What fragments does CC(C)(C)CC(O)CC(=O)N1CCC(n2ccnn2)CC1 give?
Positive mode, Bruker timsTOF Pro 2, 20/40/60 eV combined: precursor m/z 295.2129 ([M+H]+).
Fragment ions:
m/z (Th)	rel_int
82.0657	3
83.0863	4
84.0813	47
96.0448	2
97.0401	3
97.1018	4
110.0607	5
125.0963	3
152.1074	6
153.1137	9
166.1228	4
208.1699	44
221.1399	5
226.1801	5
277.2026	100
295.2131	22
